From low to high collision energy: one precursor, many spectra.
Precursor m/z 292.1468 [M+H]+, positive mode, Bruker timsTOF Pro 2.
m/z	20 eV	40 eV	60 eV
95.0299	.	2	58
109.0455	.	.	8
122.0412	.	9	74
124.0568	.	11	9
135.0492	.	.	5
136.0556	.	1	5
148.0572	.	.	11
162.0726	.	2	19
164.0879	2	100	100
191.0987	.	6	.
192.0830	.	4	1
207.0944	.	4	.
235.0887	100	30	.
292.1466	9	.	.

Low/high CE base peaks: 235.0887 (C12H12FN2O2+) / 164.0879 (C10H11FN+).
fragments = 235.0887 C12H12FN2O2+, 164.0879 C10H11FN+, 162.0726 C10H9FN+, 148.0572 C9H7FN+, 124.0568 C7H7FN+, 122.0412 C7H5FN+, 95.0299 C6H4F+
formula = C15H18FN3O2
smiles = O=C(NC1CCCN(c2cccc(F)c2)C1=O)N1CCC1
